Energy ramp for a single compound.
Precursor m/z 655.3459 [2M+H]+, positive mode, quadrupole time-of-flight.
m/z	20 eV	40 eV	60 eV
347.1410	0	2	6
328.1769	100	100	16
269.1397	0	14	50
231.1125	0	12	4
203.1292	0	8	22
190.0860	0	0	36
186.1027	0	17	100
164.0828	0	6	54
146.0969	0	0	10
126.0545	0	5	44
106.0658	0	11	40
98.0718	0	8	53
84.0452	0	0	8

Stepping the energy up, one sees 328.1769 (C17H22N5O2+) lose its lead to 186.1027 (C11H12N3+).
formula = C17H21N5O2
smiles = CC(=O)N1CC(C(=O)NC(c2ccccc2)c2nnc(C)n2C)C1
